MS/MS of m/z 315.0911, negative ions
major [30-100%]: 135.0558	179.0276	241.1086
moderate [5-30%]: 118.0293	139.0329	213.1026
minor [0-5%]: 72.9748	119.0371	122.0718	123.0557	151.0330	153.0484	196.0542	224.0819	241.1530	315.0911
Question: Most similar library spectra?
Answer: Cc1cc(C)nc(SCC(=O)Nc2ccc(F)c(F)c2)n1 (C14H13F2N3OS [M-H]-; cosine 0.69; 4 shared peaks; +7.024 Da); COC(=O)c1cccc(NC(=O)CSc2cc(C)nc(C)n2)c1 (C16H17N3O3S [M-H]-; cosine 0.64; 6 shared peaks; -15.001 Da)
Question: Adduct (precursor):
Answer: [M-H]-
Question: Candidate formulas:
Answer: C10H16F4N4OS (+0.9 ppm), C15H16N4O2S (-3.2 ppm), C9H15F3N4O5 (-3.4 ppm), C7H18ClFN8OS (-4.1 ppm), C15H13F5N2 (-4.8 ppm); 28 CHNOPSFCl formulas within 5 ppm
Question: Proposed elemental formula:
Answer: C15H16N4O2S
Question: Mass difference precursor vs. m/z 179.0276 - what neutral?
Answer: C7H8N2O
Question: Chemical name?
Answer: 2-[(4,6-dimethyl-2-pyrimidinyl)sulfanyl]-N'-(3-hydroxybenzylidene)acetohydrazide
Question: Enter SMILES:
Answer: Cc1cc(C)nc(SCC(=O)NN=Cc2cccc(O)c2)n1
Question: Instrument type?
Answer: Orbitrap ID-X
Question: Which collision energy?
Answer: NCE 30%
